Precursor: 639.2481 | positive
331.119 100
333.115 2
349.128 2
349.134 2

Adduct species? [2M+Na]+
Neutral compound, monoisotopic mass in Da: 308.1292
What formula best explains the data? C16H21ClN2O2
MS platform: Bruker timsTOF Pro 2
Energy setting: 20 eV
Collision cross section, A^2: 270.4
